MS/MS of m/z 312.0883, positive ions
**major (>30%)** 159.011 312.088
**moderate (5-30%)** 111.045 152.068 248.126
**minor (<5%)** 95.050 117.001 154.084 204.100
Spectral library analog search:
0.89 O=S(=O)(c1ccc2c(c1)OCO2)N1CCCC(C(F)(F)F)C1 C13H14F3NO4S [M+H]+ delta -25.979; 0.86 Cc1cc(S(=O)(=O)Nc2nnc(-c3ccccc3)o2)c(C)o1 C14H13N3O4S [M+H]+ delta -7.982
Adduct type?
[M+H]+
Formula:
C12H16F3NO3S
Peak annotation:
159.011 C6H7O3S+; 154.084 C6H11F3N+; 152.068 C6H9F3N+
SMILES:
Cc1cc(S(=O)(=O)N2CC(C)(CC(F)(F)F)C2)c(C)o1
Instrument:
Bruker timsTOF Pro 2
CE:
20 eV
CCS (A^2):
160.2
